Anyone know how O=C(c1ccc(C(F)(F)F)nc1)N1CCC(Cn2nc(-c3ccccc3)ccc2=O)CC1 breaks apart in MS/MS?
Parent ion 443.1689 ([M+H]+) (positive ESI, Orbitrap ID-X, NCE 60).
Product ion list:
BEGIN PEAKS
- [79.0539] 2 "C6H7+"
- [81.0695] 9 "C6H9+"
- [96.0805] 5 "C6H10N+"
- [98.0961] 10 "C6H12N+"
- [146.0209] 4 "C6H3F3N+"
- [157.0756] 2 "C10H9N2+"
- [164.0316] 17
- [173.0708] 23 "C10H9N2O+"
- [174.0159] 100 "C7H3F3NO+"
- [185.0705] 6 "C11H9N2O+"
END PEAKS
